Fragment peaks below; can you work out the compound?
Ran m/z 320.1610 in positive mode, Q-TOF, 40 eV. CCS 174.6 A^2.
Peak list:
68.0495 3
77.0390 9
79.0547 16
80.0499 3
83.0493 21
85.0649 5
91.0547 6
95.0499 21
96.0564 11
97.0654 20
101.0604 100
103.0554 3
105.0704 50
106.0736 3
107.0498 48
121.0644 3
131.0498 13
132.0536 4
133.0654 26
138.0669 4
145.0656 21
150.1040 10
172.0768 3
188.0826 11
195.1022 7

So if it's [M+H]+, the molecule itself is 320.1610 - 1.0073 = 319.1537 Da.
10 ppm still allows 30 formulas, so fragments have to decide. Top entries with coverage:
C9H21N9O2S -0.5 ppm, 87%
C16H21N3O4 +1.6 ppm, 100%
C10H22N7O3P +4.9 ppm, 89%
C9H18FN9O3 +6.5 ppm, 97%
C14H20F3N3O2 +9.3 ppm, 87%
Consensus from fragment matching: C16H21N3O4 (+1.6 ppm error, RDBE 8).
So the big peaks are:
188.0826 C10H10N3O+, loss of C6H12O3
107.0498 C7H7O+, loss of C9H15N3O3
105.0704 C8H9+, loss of C8H13N3O4
101.0604 C5H9O2+, loss of C11H13N3O2
97.0654 C6H9O+, loss of C10H13N3O3
96.0564 C4H6N3+, loss of C12H16O4
95.0499 C6H7O+, loss of C10H15N3O3
83.0493 C5H7O+, loss of C11H15N3O3
79.0547 C6H7+, loss of C10H15N3O4
Fragment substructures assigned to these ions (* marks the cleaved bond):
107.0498 *c1cccc(CO)c1
101.0604 *C1(O)CCCOC1
97.0654 *CC1(*)CCCOC1
96.0564 *Cc1cn(C*)nn1
The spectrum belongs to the C16H21N3O4 compound OCc1cccc(OCc2cn(CC3(O)CCCOC3)nn2)c1.
